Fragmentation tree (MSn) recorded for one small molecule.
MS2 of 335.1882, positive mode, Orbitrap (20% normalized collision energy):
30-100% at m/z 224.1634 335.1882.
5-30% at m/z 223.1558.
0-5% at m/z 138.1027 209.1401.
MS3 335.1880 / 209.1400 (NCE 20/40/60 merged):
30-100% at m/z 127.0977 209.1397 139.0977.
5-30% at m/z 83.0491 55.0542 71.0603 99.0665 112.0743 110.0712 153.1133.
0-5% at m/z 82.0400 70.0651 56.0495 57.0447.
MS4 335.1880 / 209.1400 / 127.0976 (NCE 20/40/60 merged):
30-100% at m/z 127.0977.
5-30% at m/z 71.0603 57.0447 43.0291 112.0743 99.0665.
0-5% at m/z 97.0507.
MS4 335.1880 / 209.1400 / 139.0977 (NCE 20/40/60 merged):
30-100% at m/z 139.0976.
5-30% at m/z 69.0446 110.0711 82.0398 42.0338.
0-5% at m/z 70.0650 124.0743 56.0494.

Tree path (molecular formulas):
C17H24FN4O2+, minus C7H7FO gives C10H17N4O+, minus C5H6O gives C5H11N4+
C17H24FN4O2+, minus C7H7FO gives C10H17N4O+, minus C4H6O gives C6H11N4+
Q: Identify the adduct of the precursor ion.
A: [M+H]+
Q: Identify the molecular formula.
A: C17H23FN4O2
Q: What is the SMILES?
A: COC1CCN(c2nnc(C(C)Oc3ccccc3F)n2C)CC1
